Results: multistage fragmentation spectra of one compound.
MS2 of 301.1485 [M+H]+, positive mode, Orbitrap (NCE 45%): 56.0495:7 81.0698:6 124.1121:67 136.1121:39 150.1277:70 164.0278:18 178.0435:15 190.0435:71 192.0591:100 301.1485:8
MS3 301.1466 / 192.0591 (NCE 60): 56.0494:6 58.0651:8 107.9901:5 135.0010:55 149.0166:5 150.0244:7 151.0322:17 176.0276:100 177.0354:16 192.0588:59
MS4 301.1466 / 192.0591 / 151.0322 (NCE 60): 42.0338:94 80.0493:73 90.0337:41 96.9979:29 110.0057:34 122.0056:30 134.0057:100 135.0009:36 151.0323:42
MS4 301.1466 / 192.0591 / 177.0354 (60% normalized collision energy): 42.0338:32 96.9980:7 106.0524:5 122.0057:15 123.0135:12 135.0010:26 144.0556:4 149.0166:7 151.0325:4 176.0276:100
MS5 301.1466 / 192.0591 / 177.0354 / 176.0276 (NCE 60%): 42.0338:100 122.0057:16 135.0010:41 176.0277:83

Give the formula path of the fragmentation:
C16H21N4S+, minus C7H11N gives C9H10N3S+, minus C2H3N gives C7H7N2S+
C16H21N4S+, minus C7H11N gives C9H10N3S+, minus CH3 gives C8H7N3S+, minus H gives C8H6N3S+
- Assigned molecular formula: C16H20N4S
- Inferred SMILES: c1nc(N2CC(N3CC4CCCC4C3)C2)c2ccsc2n1
